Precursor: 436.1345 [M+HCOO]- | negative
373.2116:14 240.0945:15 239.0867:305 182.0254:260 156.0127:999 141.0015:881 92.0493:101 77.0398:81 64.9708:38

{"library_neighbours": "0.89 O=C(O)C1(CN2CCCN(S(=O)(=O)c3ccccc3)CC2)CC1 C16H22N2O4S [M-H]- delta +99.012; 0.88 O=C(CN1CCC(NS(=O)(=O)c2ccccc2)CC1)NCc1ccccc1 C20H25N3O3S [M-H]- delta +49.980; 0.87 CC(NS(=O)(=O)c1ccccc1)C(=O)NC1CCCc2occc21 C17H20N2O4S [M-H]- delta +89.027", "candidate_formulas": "C19H22FN3O3S (-0.8 ppm), C11H21N9O5S (-6.0 ppm), C13H29NO8S2 (+7.3 ppm); 123 CHNOPSFCl formulas within 10 ppm", "formula": "C19H22FN3O3S", "rdbe": "10", "groups": "sulfonamide; urea; benzene ring; aryl fluoride", "name": "4-(benzenesulfonyl)-N-[(4-fluorophenyl)methyl]-1,4-diazepane-1-carboxamide", "smiles": "O=C(NCc1ccc(F)cc1)N1CCCN(S(=O)(=O)c2ccccc2)CC1", "instrument": "Bruker timsTOF Pro 2", "collision_energy": "60 eV", "ccs": "192.1"}
